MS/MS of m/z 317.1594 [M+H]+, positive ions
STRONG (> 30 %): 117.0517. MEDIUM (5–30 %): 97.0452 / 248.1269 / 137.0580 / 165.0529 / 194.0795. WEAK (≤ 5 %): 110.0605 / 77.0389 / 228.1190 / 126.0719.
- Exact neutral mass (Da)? 316.1511
- Elemental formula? C14H19F3N4O
- Degrees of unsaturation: 6
- Deduced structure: O=C(N1CCCC(n2ccnn2)C1)C1(C(F)(F)F)CCCC1
- MS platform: Bruker timsTOF Pro 2
- Energy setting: 40 eV
- Collision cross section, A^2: 165.7
